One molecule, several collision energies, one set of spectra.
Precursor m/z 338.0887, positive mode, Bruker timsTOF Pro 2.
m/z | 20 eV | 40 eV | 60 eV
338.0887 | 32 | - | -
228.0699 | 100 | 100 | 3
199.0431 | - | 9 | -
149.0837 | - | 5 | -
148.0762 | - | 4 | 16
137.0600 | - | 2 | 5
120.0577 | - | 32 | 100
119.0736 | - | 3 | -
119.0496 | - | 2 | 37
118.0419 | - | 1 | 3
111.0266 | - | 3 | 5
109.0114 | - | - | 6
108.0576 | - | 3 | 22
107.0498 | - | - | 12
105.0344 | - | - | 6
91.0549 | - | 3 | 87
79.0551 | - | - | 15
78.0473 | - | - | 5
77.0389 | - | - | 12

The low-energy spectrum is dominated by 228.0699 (C10H14NO3S+), the high-energy spectrum by 120.0577 (C8H8O+).
1. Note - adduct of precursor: [M+H]+
2. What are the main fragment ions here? 228.0699 C10H14NO3S+; 148.0762 C9H10NO+; 120.0577 C8H8O+; 119.0496 C8H7O+; 108.0576 C7H8O+; 107.0498 C7H7O+; 91.0549 C7H7+; 79.0551 C6H7+
3. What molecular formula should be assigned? C16H19NO3S2
4. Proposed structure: c12ccsc1CCN(CCOc1cccc(S(C)(=O)=O)c1)C2
